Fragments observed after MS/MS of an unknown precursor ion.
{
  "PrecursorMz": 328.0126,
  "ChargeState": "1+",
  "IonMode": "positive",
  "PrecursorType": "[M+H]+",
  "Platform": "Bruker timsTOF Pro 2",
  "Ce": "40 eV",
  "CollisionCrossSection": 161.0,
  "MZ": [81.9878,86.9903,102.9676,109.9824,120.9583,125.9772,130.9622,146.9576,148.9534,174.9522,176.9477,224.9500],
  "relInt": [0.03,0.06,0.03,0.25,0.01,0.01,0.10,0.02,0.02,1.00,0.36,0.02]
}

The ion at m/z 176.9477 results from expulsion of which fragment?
C5H10FNO3
What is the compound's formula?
C10H11F2NO5S2
DBE:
5
Can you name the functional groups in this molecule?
carboxylic acid; amide; thiophene
SMILES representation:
C(=O)(NCCCC(=O)O)c1sccc1S(=O)(=O)C(F)F
